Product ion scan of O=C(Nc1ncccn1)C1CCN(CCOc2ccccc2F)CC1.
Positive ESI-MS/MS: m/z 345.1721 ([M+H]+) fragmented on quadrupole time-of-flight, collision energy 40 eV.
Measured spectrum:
intense (> 30 %) at m/z 250.124 [C14H17FNO2+].
moderate (5–30 %) at m/z 96.056 [C4H6N3+], 96.081 [C6H10N+], 111.105 [C7H13N+], 138.092 [C8H12NO+], 150.066 [C7H8N3O+], 222.129 [C13H17FNO+].
